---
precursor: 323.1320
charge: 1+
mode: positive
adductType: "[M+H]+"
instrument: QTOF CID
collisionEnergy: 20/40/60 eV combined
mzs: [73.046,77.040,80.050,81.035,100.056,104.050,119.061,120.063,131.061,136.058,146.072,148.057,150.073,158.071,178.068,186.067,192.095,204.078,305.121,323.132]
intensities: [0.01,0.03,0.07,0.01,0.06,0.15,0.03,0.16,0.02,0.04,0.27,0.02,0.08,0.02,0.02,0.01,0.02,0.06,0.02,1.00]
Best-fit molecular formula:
C15H16F2N4O2
Can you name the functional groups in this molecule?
amide, alcohol, benzene ring, pyrrolidine
Please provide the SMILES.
O=C(Cn1cnc(-c2ccccc2)n1)N1CC(F)(F)CC1CO
Identify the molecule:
1-[4,4-difluoro-2-(hydroxymethyl)pyrrolidin-1-yl]-2-(3-phenyl-1H-1,2,4-triazol-1-yl)ethan-1-one
